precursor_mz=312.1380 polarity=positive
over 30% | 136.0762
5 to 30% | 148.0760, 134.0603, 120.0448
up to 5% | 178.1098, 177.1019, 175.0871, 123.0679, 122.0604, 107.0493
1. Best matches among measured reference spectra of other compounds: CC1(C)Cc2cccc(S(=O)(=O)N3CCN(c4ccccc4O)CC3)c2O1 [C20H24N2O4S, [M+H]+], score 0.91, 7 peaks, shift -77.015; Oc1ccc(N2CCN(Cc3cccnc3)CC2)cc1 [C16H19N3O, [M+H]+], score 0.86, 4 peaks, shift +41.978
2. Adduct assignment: [M+H]+
3. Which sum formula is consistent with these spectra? C14H21N3O3S
4. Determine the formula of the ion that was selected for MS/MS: C14H22N3O3S+
5. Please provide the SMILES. O=S(=O)(N1CCCC1)N1CCN(c2ccccc2O)CC1
6. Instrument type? Bruker timsTOF Pro 2
7. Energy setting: 40 eV
8. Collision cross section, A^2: 170.1
